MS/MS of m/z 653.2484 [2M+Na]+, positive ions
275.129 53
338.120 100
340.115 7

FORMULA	C18H21NO2S
PRECURSOR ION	C36H42N2NaO4S2+
RDBE	9
INSTRUMENT	Bruker timsTOF Pro 2
COLLISION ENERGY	40 eV
CCS	253.4
